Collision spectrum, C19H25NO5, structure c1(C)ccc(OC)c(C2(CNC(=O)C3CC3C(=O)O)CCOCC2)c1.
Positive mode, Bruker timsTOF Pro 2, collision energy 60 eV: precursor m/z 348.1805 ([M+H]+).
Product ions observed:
ms2:
- [79.0545, 0.43, "C6H7+"]
- [105.0703, 1.00, "C8H9+"]
- [128.0624, 0.54, "C10H8+"]
- [129.0698, 0.52, "C10H9+"]
- [143.0856, 0.52, "C11H11+"]
- [145.0649, 0.42, "C10H9O+"]
- [158.0722, 0.43, "C11H10O+"]
- [171.0812, 0.56, "C12H11O+"]
CCS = 183.1
